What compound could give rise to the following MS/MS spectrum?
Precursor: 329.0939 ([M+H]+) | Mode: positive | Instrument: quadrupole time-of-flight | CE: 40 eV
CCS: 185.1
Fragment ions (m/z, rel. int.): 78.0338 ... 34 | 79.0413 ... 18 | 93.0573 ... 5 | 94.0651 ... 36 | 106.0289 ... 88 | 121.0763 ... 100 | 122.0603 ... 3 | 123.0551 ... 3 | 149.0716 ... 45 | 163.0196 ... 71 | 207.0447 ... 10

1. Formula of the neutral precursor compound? C17H13FN2O4
2. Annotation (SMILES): c1c(F)ccc2oc(C(=O)OCCNC(=O)c3ccncc3)cc12
